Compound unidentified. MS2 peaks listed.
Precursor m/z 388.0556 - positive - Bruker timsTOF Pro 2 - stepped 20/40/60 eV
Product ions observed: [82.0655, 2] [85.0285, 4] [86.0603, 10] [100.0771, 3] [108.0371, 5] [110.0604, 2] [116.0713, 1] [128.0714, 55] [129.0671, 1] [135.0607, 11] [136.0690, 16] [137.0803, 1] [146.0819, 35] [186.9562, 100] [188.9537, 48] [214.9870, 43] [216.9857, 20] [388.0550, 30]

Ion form [M+H]+; neutral M computed as 388.0556 - 1.0073 = 387.0483.
Allowing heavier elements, C16H19BrFNO4 fits at +0.5 ppm (RDBE 7).
Product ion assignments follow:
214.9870 C9H9BrF+, loss of C7H11NO4
186.9562 C7H5BrF+, loss of C9H15NO4
146.0819 C6H12NO3+, loss of C10H8BrFO
136.0690 C9H9F+, loss of C7H11BrNO4
135.0607 C9H8F+, loss of C7H12BrNO4
128.0714 C6H10NO2+, loss of C10H10BrFO2
108.0371 C7H5F+, loss of C9H15BrNO4
86.0603 C4H8NO+, loss of C12H12BrFO3
85.0285 C4H5O2+, loss of C12H15BrFNO2
For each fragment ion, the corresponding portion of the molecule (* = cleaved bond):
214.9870 *C(C)Cc1ccc(F)c(Br)c1
186.9562 *Cc1ccc(F)c(Br)c1
146.0819 *N1CCOC(CC(=O)O)C1
136.0690 *c1cc(CC(*)C)ccc1F
All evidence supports C16H19BrFNO4 with the connectivity CC(Cc1ccc(F)c(Br)c1)C(=O)N1CCOC(CC(=O)O)C1.
